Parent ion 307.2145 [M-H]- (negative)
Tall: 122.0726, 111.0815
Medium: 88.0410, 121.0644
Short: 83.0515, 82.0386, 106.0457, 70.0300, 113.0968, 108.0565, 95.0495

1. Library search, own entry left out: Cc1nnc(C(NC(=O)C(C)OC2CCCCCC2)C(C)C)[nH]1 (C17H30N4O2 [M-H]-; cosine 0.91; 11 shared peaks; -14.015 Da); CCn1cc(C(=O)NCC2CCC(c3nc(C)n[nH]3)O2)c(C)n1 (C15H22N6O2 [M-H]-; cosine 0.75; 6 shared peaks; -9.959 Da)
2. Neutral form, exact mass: 308.2212
3. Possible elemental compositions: C9H28N10S (-0.4 ppm), C16H28N4O2 (+1.8 ppm), C15H32O6 (+6.1 ppm); 11 CHNOPSFCl formulas within 10 ppm
4. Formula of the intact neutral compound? C16H28N4O2
5. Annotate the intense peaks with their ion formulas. 122.0726 C6H8N3-, 121.0644 C8H9O-, 111.0815 C7H11O-, 88.0410 C3H6NO2-, 83.0515 C5H7O-
6. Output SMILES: CCC(NC(=O)C(C)OC1CCCCCC1)c1nc(C)n[nH]1
7. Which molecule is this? 2-(cycloheptyloxy)-N-[1-(3-methyl-1H-1,2,4-triazol-5-yl)propyl]propanamide
8. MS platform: Bruker timsTOF Pro 2
9. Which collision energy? 60 eV
10. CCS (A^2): 180.6
